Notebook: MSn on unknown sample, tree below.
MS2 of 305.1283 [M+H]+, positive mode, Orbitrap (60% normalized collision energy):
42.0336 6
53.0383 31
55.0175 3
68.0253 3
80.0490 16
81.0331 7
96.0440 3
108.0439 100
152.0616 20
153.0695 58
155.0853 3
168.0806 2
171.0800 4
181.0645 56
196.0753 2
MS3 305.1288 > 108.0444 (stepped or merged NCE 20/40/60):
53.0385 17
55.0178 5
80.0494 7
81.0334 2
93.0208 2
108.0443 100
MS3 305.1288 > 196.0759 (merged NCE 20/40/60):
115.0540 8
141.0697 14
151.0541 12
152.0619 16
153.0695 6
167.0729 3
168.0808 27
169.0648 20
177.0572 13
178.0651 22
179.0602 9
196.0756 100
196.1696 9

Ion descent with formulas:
C19H17N2O2+ -(C13H11NO)-> C6H6NO+
C19H17N2O2+ -(C6H7NO)-> C13H10NO+
Q: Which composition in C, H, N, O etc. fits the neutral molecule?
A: C19H16N2O2
Q: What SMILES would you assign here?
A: CC(=NNC(=O)c1ccc(-c2ccccc2)cc1)c1ccco1
Q: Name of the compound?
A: N'-[1-(2-furyl)ethylidene][1,1'-biphenyl]-4-carbohydrazide
